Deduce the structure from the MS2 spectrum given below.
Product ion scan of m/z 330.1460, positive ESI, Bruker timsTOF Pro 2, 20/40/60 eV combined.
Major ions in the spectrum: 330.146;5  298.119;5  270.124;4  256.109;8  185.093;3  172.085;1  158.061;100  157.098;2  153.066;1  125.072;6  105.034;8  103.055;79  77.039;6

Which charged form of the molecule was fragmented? [M+H]+
Observed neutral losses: CH4O (methanol) to 298.119; C3H6O2 (C3H6O2 (methyl acetate or propionic acid)) to 256.109
Molecular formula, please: C17H19N3O4
Report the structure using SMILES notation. COC(=O)CC1C(=O)NCCN1Cc1ncc(-c2ccccc2)o1
